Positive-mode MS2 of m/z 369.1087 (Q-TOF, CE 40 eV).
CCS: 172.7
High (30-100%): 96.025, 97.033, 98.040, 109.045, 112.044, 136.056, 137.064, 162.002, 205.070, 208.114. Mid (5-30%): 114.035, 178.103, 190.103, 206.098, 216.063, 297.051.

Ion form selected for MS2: [M+H]+
What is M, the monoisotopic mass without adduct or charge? 368.1006
Formula: C17H18F2N2O3S
Formula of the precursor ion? C17H19F2N2O3S+
What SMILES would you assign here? CC1(C)COC(c2cccc(F)c2)CN1S(=O)(=O)c1cncc(F)c1
